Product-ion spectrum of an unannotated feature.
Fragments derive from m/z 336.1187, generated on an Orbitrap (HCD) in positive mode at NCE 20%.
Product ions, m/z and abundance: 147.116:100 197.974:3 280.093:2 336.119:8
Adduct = [M+H]+
Formula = C16H21N3OS2
Groups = amide; thioether; benzene ring
Smiles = CCC(=O)Nc1nnc(SCc2ccc(C(C)(C)C)cc2)s1
